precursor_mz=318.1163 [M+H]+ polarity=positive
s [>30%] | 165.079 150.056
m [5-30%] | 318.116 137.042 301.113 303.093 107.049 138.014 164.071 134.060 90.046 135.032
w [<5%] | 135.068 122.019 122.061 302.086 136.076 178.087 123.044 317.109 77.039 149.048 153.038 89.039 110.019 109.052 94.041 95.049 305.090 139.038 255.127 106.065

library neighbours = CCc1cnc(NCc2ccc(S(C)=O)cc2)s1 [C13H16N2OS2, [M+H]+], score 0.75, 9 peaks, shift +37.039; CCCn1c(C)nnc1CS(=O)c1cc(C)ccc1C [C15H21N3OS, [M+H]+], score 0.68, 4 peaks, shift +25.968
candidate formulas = C17H19NO3S (+1.4 ppm), C17H17ClFN3 (-1.5 ppm), C8H24N5O2PS2 (-5.9 ppm), C12H17F2N5OS (-10.0 ppm); 49 CHNOPSFCl formulas within 10 ppm
formula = C17H19NO3S
smiles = COc1ccc2c(c1)N(Cc1ccc(S(C)=O)cc1)CCO2
instrument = Bruker timsTOF Pro 2
collision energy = stepped 20/40/60 eV
ccs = 176.8
